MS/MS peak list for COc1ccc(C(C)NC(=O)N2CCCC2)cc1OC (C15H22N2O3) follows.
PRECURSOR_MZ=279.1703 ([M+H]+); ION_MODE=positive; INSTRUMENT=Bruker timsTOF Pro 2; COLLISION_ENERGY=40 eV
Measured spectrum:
79.055=7, 98.061=11, 103.055=8, 105.070=17, 107.050=5, 121.065=9, 133.065=13, 134.073=19, 135.044=12, 135.080=7, 150.068=46, 165.091=100
